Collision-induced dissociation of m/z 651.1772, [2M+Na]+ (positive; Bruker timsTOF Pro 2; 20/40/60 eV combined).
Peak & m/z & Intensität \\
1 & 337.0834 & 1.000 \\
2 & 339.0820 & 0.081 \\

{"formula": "C13H18N2O5S"}
